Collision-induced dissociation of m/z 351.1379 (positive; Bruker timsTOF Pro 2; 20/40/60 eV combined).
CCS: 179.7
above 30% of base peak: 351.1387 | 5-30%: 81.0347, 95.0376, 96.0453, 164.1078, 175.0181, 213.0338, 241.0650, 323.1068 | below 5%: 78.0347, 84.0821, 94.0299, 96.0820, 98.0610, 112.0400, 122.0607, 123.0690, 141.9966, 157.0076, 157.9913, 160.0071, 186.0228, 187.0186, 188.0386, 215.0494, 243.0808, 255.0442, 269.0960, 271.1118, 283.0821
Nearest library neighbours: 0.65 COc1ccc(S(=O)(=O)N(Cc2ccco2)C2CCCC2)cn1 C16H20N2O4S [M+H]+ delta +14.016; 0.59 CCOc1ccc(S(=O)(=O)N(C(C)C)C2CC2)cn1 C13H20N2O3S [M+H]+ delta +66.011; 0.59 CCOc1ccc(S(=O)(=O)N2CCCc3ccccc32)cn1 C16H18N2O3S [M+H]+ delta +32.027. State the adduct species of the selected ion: [M+H]+. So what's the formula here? C17H22N2O4S. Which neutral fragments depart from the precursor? C2H4 (ethylene) to 323.1068. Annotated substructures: sulfonamide, pyridine, furan. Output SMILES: S(=O)(=O)(c1ccc(OCC)nc1)N(Cc1ccco1)C1CCCC1.
